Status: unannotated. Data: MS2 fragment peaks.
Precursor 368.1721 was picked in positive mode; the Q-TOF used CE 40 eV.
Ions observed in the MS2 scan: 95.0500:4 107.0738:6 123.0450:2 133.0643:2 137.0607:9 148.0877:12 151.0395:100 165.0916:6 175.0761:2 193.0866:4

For [M+H]+ the neutral molecule weighs 368.1721 - 1.0073 = 367.1648.
Elemental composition C19H21N5O3 (+1.0 ppm, RDBE 12), picked from 58 formulas within 10 ppm.
Major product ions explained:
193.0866 C11H13O3+, loss of C8H9N5
165.0916 C10H13O2+, loss of C9H9N5O
151.0395 C8H7O3+, loss of C11H15N5
137.0607 C8H9O2+, loss of C11H13N5O
107.0738 C7H9N+, loss of C12H13N4O3
95.0500 C6H7O+, loss of C13H15N5O2
The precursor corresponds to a C19H21N5O3 species with structure CCCOc1cc(OC)ccc1C(=O)Nc1cc(-n2cnnn2)ccc1C.
